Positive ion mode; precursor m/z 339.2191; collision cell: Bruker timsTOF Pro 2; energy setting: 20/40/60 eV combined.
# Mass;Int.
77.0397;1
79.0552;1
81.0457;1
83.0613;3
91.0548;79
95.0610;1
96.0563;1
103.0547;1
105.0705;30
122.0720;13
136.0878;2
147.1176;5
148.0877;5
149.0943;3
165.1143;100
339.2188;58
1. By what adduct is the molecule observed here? [M+H]+
2. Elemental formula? C20H26N4O
3. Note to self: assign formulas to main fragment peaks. 165.1143 C8H13N4+, 148.0877 C8H10N3+, 147.1176 C11H15+, 122.0720 C6H8N3+, 105.0705 C8H9+, 91.0548 C7H7+
4. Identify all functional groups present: amide, benzene ring, piperazine
5. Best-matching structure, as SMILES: CC(C)C(Cc1ccccc1)C(=O)N1CCN(c2cccnn2)CC1
